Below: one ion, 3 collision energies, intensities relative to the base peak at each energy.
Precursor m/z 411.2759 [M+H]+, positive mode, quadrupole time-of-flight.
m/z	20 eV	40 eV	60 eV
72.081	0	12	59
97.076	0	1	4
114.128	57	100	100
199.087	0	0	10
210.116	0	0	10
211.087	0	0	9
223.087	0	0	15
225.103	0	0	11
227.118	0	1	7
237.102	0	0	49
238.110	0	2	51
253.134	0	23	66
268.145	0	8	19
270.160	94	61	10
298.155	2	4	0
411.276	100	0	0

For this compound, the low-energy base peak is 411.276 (C24H35N4O2+) and the high-energy base peak is 114.128 (C7H16N+).
Can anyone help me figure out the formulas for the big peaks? 270.160 C16H20N3O+, 268.145 C16H18N3O+, 253.134 C16H17N2O+, 238.110 C15H14N2O+, 237.102 C15H13N2O+, 225.103 C14H13N2O+, 223.087 C14H11N2O+, 199.087 C12H11N2O+
Deduce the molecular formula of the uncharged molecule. C24H34N4O2
Any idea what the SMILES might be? CCCC(NC(C)C)C(=O)N1CCC(c2nccc(-c3ccccc3OC)n2)CC1
